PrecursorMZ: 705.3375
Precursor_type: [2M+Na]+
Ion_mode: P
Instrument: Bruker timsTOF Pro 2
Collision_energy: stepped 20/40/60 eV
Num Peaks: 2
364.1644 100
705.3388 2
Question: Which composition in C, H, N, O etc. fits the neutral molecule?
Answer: C19H23N3O3
